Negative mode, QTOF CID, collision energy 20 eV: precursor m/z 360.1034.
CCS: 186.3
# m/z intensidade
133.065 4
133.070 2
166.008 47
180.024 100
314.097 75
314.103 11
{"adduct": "[M+HCOO]-", "formula": "C16H17N3O2S", "smiles": "Cc1nsc2ncn(CC(O)CCc3ccccc3)c(=O)c12", "name": "5-(2-hydroxy-4-phenylbutyl)-3-methyl-4H,5H-[1,2]thiazolo[5,4-d]pyrimidin-4-one"}
